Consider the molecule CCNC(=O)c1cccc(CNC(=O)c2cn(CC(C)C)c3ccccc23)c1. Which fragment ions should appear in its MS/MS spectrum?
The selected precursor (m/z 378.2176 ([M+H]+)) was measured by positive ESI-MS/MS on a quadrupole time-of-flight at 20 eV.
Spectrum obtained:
174.129	100
200.108	8
205.098	15
333.160	84
378.218	63
